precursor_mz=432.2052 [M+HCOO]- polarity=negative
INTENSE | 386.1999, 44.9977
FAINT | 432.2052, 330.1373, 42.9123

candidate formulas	C20H26FN5O2 (-0.1 ppm), C17H30ClF4N3 (+1.4 ppm), C15H29F4N5S (-2.5 ppm), C23H33NS2 (+4.0 ppm); 29 CHNOPSFCl formulas within 5 ppm
formula	C20H26FN5O2
smiles	CC1(C)CC(NC(=O)N2CCC(Cn3ccnn3)CC2)c2ccc(F)cc2O1
instrument	Orbitrap ID-X
collision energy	NCE 15%
